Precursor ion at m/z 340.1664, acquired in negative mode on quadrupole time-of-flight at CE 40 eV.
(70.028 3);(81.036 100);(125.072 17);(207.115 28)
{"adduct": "[M-H]-", "formula": "C19H23N3O3", "smiles": "c1(C)ccc(C(=O)NC2CCN(C(=O)Nc3ccc(C)cc3)CC2)o1"}
